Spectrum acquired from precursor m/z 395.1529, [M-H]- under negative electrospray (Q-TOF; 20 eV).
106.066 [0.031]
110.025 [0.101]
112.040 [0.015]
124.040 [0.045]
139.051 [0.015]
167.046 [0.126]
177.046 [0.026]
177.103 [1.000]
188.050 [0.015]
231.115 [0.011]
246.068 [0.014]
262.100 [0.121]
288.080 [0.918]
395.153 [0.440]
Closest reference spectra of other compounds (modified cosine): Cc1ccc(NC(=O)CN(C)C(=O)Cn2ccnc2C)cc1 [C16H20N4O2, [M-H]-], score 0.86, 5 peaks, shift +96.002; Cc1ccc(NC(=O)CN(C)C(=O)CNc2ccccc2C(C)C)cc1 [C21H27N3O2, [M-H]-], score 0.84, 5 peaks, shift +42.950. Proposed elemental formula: C21H21FN4O3. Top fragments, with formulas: 288.080 C14H11FN3O3-, 262.100 C13H13FN3O2-, 177.103 C10H13N2O-. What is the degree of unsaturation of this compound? 13. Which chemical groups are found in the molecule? amide; benzene ring; aryl fluoride. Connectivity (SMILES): Cc1ccc(NC(=O)CN(C)C(=O)CCc2nc(-c3ccc(F)cc3)no2)cc1.
